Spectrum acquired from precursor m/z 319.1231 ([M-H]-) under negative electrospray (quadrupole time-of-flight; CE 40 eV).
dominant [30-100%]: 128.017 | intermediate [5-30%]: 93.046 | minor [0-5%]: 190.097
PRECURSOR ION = C15H19N4O2S-
FRAGMENTS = 128.017 C5H6NOS-; 93.046 C5H5N2-
FORMULA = C15H20N4O2S
SMILES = Cc1sc(=O)n(CCC(=O)NCCNc2ccccn2)c1C
